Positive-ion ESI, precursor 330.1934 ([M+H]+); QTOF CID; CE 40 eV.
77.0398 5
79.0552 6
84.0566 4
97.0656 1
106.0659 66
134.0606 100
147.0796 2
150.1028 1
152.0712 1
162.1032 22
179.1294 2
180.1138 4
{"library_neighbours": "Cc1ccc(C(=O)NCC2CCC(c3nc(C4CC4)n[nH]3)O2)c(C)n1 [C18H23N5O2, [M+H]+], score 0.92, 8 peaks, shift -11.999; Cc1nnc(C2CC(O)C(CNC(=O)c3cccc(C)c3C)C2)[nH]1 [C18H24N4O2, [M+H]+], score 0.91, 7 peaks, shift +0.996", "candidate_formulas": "C17H23N5O2 (+2.9 ppm), C17H31NOS2 (+4.3 ppm), C9H28ClN9S (-4.8 ppm), C9H27N7O4S (+4.9 ppm); 25 CHNOPSFCl formulas within 10 ppm", "formula": "C17H23N5O2", "fragments": "162.1032 C9H12N3+; 134.0606 C8H8NO+; 106.0659 C7H8N+", "smiles": "O=C(NCC1CC(c2nncn2C)CC1O)c1ccc(C)nc1C"}
